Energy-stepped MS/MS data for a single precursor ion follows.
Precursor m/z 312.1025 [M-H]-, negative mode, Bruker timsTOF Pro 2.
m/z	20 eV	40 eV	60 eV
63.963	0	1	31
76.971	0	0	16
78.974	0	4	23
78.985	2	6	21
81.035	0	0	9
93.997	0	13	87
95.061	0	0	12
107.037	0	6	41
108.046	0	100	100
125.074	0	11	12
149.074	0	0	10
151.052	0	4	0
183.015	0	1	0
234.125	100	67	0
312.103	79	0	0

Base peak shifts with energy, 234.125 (C12H16N3O2-) first, then 108.046 (C6H6NO-) at the top of the ramp.
FRAGMENTS	234.125 C12H16N3O2-, 108.046 C6H6NO-, 95.061 C5H7N2-, 93.997 CH4NO2S-, 78.985 CH3O2S-, 78.974 HNO2S-, 76.971 CHO2S-, 63.963 O2S-
FORMULA	C13H19N3O4S
SMILES	Cn1cc(C(=O)NC2CCCN(S(C)(=O)=O)C2)ccc1=O
